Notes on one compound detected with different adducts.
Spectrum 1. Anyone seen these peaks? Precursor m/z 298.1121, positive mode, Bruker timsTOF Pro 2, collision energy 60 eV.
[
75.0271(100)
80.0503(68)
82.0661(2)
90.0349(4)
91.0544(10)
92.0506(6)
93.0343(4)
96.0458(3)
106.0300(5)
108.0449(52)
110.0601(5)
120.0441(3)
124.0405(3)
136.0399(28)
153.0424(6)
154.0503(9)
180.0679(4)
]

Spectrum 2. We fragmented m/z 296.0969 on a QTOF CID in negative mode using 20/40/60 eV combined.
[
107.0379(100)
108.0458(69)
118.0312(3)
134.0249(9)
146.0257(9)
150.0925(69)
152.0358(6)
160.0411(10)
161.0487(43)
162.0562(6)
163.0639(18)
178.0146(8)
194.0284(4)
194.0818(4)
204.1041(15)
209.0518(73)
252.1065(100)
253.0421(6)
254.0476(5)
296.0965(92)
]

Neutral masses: 297.1048 from 298.1121 as [M+H]+, 297.1042 from 296.0969 as [M-H]-.
Question: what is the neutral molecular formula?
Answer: C14H19NO4S
Question: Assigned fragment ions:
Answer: from the [M+H]+ precursor, 154.0503 C7H8NO3+; 136.0399 C7H6NO2+; 108.0449 C6H6NO+; 92.0506 C6H6N+; 75.0271 C3H7S+
Question: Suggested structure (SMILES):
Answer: CSC(C)C(=O)Nc1cc(C(=O)O)ccc1OC(C)C
